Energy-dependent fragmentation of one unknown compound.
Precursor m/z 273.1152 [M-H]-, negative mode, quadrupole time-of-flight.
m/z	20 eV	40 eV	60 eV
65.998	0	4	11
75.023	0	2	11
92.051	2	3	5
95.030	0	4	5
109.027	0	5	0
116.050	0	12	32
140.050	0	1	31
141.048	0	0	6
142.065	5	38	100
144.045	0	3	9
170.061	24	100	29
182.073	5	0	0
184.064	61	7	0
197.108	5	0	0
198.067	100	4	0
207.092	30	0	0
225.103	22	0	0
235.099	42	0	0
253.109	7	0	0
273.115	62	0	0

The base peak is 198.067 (C11H8N3O-) when the collision energy is low and 142.065 (C10H8N-) when it is high.
1. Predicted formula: C14H15FN4O
2. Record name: N-cyclopropyl-N-[(2-fluorophenyl)methyl]-5-methyl-2H-1,2,3-triazole-4-carboxamide
3. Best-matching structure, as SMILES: c1cccc(F)c1CN(C(=O)c1n[nH]nc1C)C1CC1
